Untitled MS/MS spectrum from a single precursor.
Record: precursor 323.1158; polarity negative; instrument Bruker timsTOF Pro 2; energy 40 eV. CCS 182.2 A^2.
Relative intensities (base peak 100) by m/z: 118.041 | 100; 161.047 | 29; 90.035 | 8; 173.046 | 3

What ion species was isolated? [M-H]-. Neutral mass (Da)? 324.1222. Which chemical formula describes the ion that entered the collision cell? C17H15N4O3-. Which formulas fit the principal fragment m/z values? 161.047 C7H5N4O-, 118.041 C6H4N3-. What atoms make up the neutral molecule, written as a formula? C17H16N4O3. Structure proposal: O=C(NCC(Cc1ccccc1)C(=O)O)c1ccc2[nH]nnc2c1.
